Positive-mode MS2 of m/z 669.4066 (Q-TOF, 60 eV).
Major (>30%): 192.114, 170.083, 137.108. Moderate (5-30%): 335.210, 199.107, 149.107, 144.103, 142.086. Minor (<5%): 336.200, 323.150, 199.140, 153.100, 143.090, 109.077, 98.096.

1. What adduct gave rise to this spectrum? [2M+H]+
2. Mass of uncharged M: 334.2005
3. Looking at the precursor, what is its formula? C34H53N8O6+
4. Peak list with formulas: 192.114 C10H14N3O+; 170.083 C8H12NO3+; 137.108 C8H13N2+
5. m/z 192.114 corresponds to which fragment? C10H14N3O+
6. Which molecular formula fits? C17H26N4O3
7. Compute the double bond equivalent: 7
8. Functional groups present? carboxylic acid; urea; piperidine; pyrazole
9. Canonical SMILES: CC1CC(C(=O)O)CN(C(=O)NCc2c(C3CCC3)cnn2C)C1
10. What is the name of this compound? 1-{[(4-cyclobutyl-1-methyl-1H-pyrazol-5-yl)methyl]carbamoyl}-5-methylpiperidine-3-carboxylic acid
